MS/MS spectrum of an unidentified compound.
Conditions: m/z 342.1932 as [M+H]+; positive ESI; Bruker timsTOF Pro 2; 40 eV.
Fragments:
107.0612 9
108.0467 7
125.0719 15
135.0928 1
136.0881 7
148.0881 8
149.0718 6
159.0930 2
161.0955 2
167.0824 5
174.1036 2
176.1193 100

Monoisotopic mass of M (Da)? 341.1852. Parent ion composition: C18H24N5O2+. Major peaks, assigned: 176.1193 C10H14N3+; 125.0719 C6H9N2O+; 107.0612 C6H7N2+. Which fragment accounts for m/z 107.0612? C6H7N2+. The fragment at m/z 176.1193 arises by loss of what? C8H10N2O2. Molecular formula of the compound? C18H23N5O2. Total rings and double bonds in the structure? 10. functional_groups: amide; aniline nitrogen; pyridine; pyrrolidine; pyrimidine. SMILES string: CC(=O)NCc1cc(OC2CCN(c3cc(C)nc(C)n3)C2)ccn1. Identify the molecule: N-[(4-{[1-(2,6-dimethylpyrimidin-4-yl)pyrrolidin-3-yl]oxy}pyridin-2-yl)methyl]acetamide.
